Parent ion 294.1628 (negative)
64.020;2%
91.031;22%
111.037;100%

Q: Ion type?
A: [M-H]-
Q: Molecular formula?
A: C15H22FN3O2
Q: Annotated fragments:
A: 111.037 C5H4FN2-, 91.031 C5H3N2-
Q: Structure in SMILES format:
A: CC(C)(C)C1OCCC1CNC(=O)Nc1ccncc1F
Q: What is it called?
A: 3-{[(2S,3R)-2-tert-butyloxolan-3-yl]methyl}-1-(3-fluoropyridin-4-yl)urea
Q: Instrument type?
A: Bruker timsTOF Pro 2
Q: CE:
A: 60 eV
Q: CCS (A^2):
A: 174.4
